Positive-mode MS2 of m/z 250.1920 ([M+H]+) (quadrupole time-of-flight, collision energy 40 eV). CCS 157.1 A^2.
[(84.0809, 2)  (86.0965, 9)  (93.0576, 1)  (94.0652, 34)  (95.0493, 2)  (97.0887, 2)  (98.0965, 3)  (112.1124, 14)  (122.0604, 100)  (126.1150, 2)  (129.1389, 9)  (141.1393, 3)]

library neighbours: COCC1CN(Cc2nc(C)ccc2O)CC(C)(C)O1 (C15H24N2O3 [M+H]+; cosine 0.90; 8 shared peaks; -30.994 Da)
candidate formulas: C11H24FN3O2 (-2.1 ppm), C14H23N3O (+2.5 ppm), C12H28NO2P (-4.2 ppm), C13H28ClNO (-4.9 ppm), C7H20FN9 (+8.6 ppm)
formula: C14H23N3O
groups: tertiary amine; pyridine; piperazine
name: 6-methyl-2-[(2,2,4-trimethylpiperazin-1-yl)methyl]pyridin-3-ol
smiles: c1cc(O)c(CN2CCN(C)CC2(C)C)nc1C
